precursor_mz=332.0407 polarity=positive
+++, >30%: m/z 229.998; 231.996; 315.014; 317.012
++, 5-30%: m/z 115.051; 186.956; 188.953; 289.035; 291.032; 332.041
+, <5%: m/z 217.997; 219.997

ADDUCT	[M+H]+
NEUTRAL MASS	331.0332
FORMULA	C12H15BrFN3O2
FRAGMENTS	315.014 C12H13BrFN2O2+; 229.998 C9H10BrFN+; 186.956 C7H5BrF+
SMILES	Fc1ccc(Br)cc1CN(C)CCC(=O)NC(N)=O
INSTRUMENT	Bruker timsTOF Pro 2
COLLISION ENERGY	20 eV
CCS	164.3
